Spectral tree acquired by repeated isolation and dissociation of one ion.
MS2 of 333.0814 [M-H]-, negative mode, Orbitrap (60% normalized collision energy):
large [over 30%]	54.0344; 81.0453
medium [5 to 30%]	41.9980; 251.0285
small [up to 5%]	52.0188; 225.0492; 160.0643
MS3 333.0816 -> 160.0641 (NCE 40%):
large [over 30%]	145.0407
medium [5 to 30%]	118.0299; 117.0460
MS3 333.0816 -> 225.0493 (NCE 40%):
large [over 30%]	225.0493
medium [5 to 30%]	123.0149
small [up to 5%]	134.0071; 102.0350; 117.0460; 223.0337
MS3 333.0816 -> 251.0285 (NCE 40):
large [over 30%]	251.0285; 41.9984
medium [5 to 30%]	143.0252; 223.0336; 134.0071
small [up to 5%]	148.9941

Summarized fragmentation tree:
C18H13N4OS- -(C5H4N2O)-> C13H9N2S-
C18H13N4OS- -(C4H6N2)-> C14H7N2OS-
{"formula": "C18H14N4OS", "smiles": "Cn1nccc1C(=O)Nc1ccc(-c2nc3ccccc3s2)cc1"}
